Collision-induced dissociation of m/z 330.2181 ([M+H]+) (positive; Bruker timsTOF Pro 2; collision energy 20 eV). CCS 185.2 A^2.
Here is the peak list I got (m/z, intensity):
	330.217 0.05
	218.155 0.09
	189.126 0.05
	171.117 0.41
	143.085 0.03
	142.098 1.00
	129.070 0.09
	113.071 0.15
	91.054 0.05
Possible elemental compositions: C19H27N3O2 (+1.5 ppm), C16H31ClF3N (+3.4 ppm), C14H28ClN7 (+4.1 ppm); 19 CHNOPSFCl formulas within 10 ppm
What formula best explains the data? C19H27N3O2
Hallmark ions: 91.054 = benzyl/tropylium
Resolved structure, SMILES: CC(C)c1nnc(CNC(c2ccccc2)C2(CO)CCCC2)o1
